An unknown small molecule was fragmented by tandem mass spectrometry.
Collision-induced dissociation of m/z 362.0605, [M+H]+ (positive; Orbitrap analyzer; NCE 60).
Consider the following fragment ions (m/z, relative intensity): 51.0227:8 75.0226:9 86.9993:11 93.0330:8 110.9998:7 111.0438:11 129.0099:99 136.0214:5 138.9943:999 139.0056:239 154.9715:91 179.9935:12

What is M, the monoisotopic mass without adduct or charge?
361.0539
Q: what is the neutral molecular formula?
C18H16ClNO3S
Give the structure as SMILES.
O=C(Oc1ccccc1C(=S)N1CCOCC1)c1ccc(Cl)cc1
So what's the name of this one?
2-(4-morpholinylcarbothioyl)phenyl 4-chlorobenzoate
